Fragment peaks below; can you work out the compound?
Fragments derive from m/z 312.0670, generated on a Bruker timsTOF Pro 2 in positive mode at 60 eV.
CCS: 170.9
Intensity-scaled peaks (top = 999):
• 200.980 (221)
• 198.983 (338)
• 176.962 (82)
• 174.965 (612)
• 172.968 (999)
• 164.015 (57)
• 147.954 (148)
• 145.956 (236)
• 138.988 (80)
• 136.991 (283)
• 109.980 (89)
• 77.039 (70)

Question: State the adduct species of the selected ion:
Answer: [M+H]+
Question: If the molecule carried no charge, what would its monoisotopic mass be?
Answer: 311.0592
Question: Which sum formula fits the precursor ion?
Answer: C14H16Cl2N3O+
Question: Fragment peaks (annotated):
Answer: 198.983 C8H5Cl2N2+; 77.039 C6H5+
Question: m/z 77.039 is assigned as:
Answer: C6H5+
Question: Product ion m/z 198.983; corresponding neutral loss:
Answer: C6H11NO
Question: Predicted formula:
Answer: C14H15Cl2N3O
Question: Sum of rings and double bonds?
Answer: 8
Question: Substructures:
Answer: alcohol; tertiary amine; pyridine; piperidine; pyrrolidine; imidazole; aryl chloride
Question: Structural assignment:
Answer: C12CN(Cc3cn4cc(Cl)cc(Cl)c4n3)CC1C2CO
